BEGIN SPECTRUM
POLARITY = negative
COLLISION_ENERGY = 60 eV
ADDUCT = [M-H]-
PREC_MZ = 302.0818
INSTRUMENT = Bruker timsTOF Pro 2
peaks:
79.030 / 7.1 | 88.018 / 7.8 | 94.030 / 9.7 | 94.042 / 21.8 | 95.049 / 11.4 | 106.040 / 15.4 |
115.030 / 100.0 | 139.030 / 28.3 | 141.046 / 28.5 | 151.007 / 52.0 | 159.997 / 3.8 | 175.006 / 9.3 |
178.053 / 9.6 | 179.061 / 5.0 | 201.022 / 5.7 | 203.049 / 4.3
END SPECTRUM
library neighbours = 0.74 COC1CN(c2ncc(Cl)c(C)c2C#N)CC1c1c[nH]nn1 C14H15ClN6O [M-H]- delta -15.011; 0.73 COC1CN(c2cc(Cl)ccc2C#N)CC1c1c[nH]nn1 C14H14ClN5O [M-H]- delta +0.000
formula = C14H14ClN5O
groups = methoxy; aniline nitrogen; nitrile; benzene ring; pyrrolidine; aryl chloride
smiles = COC1CN(c2ccc(C#N)c(Cl)c2)CC1c1c[nH]nn1
